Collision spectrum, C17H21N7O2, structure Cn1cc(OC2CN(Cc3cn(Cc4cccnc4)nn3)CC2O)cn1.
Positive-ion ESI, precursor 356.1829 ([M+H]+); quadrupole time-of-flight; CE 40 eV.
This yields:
78.0349  0.100
82.0659  0.182
83.0612  0.143
91.0551  0.181
92.0506  0.453
96.0690  0.111
98.0610  0.103
99.0561  0.083
99.0687  0.099
105.0455  0.303
106.0660  0.476
117.0581  0.270
118.0653  0.416
121.0770  0.628
139.0877  0.344
144.0690  0.470
145.0770  0.738
184.1093  0.104
196.1090  1.000
214.1349  0.854
Collision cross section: 193.1
